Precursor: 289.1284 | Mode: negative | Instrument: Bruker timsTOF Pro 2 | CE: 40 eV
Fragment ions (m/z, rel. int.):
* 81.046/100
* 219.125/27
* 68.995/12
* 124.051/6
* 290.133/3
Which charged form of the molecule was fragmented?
[M-H]-
Which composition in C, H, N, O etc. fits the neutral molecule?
C12H17F3N4O
Which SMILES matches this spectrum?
Cc1cc(C(=O)NC2CCC(C(F)(F)F)N(C)C2)[nH]n1
